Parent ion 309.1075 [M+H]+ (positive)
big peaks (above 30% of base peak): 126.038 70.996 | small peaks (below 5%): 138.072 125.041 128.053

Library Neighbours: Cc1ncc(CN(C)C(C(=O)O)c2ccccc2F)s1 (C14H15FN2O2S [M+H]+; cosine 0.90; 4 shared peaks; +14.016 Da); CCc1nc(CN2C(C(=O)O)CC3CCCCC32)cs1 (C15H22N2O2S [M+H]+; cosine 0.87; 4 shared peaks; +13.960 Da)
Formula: C15H17FN2O2S
Fragments: 126.038 C6H8NS+
Rdbe: 8
Smiles: CCc1nc(CN(C)C(C(=O)O)c2ccccc2F)cs1
Name: 2-{[(2-ethyl-1,3-thiazol-4-yl)methyl](methyl)amino}-2-(2-fluorophenyl)acetic acid
Instrument: Bruker timsTOF Pro 2
Collision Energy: 40 eV
Ccs: 166.7
